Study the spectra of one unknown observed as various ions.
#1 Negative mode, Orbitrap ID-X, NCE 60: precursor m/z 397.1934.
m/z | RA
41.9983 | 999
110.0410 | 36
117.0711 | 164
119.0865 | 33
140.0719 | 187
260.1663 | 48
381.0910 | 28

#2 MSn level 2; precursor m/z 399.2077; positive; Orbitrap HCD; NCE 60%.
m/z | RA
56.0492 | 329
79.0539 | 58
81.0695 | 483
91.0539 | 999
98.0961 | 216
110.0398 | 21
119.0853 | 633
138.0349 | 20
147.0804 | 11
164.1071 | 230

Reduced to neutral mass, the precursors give 398.2007 from 397.1934 as [M-H]-; 398.2004 from 399.2077 as [M+H]+.
FORMULA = C23H27FN2O3
FRAGMENTS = from the [M+H]+ precursor, 164.1071 C10H14NO+; 119.0853 C9H11+; 91.0539 C7H7+; 81.0695 C6H9+; 56.0492 C3H6N+
SMILES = N(C(=O)C(CC)c1ccccc1)C1CCCC(OC(=O)Nc2ccc(F)cc2)C1
